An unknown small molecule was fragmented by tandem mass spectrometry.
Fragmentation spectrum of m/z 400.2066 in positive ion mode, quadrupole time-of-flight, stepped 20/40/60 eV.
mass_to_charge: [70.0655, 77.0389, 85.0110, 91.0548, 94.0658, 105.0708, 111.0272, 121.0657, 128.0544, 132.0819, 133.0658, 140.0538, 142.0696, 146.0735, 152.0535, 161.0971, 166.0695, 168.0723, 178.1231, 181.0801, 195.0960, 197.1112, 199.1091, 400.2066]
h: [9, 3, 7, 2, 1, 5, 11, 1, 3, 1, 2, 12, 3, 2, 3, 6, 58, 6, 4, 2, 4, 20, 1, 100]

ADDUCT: [M+H]+
FORMULA: C22H29N3O2S
GROUPS: methoxy; urea; benzene ring; thiazole
SMILES: CCc1nc2c(s1)C(N(C)C(=O)NCC1(c3ccccc3OC)CC1)CCC2
NAME: 1-(2-ethyl-4,5,6,7-tetrahydro-1,3-benzothiazol-7-yl)-3-{[1-(2-methoxyphenyl)cyclopropyl]methyl}-1-methylurea
